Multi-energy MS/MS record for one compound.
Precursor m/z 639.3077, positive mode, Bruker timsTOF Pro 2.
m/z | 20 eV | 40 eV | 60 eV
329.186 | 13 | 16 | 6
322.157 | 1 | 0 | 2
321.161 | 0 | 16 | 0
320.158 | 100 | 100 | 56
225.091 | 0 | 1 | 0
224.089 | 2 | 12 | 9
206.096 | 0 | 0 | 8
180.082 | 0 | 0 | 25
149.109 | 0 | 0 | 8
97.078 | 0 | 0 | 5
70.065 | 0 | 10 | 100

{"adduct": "[2M+H]+", "fragments": "180.082 C10H11FNO+; 70.065 C4H8N+", "formula": "C17H19F2N3O", "smiles": "Cc1n[nH]c(C)c1C1CCCN1C(=O)Cc1ccc(F)c(F)c1"}
